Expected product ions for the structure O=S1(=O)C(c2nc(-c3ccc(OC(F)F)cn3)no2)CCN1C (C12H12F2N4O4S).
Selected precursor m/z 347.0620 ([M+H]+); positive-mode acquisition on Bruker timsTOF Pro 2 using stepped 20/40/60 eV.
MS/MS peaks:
mz: 94.029,98.060,136.051,144.026,186.048,240.059,347.063
Height: 3,2,9,8,76,54,100
assignment: -,-,C6H6N3O+,C6H4F2NO+,C7H6F2N3O+,C10H8F2N3O2+,C12H13F2N4O4S+
CCS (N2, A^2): 176.1
